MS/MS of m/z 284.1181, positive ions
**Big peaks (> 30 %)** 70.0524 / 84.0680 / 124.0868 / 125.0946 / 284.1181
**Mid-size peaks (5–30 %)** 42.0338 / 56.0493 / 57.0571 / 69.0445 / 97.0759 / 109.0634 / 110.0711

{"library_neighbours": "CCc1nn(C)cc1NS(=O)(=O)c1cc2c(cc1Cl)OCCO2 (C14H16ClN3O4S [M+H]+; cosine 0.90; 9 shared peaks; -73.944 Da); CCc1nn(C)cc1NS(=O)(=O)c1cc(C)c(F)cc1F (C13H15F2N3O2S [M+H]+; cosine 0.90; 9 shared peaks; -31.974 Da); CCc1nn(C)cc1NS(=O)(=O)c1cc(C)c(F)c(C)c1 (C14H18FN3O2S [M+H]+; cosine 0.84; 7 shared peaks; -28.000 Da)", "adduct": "[M+H]+", "neutral_mass": "283.1103", "candidate_formulas": "C12H23Cl2NO2 (+0.8 ppm), C9H11F2N9 (+1.0 ppm), C11H17N5O2S (+1.9 ppm), C9H22N3O3PS (-4.0 ppm), C16H14FN3O (-4.5 ppm); 12 CHNOPSFCl formulas within 5 ppm", "formula": "C11H17N5O2S", "fragments": "125.0946 C6H11N3+, 124.0868 C6H10N3+, 110.0711 C5H8N3+, 109.0634 C5H7N3+, 97.0759 C5H9N2+", "smiles": "CCc1nn(C)cc1NS(=O)(=O)c1c(C)cnn1C", "instrument": "Orbitrap ID-X, MSn scans merged into one pseudo-MS2", "collision_energy": "stepped or merged NCE 20/30/40/60"}
